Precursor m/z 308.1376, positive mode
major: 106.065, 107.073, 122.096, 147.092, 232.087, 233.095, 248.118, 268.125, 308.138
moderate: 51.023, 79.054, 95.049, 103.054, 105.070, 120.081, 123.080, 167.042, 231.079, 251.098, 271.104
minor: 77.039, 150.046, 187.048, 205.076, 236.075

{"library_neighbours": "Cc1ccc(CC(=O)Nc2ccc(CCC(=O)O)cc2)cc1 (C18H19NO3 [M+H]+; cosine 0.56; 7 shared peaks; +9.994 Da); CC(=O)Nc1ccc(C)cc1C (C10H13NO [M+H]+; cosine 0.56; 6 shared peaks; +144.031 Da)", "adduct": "[M+H]+", "candidate_formulas": "C11H22N3O5P (+2.0 ppm), C16H16F3N3 (+2.3 ppm), C10H18FN5O5 (+3.7 ppm), C15H21ClF3N (-3.7 ppm), C8H20F3N5O2S (+4.4 ppm); 13 CHNOPSFCl formulas within 5 ppm", "formula": "C16H16F3N3", "smiles": "Cc1cc(C)cc(NC(N)=Nc2ccccc2C(F)(F)F)c1", "name": "1A-116", "instrument": "Orbitrap ID-X, MSn scans merged into one pseudo-MS2", "collision_energy": "stepped or merged NCE 20/40/45/60"}
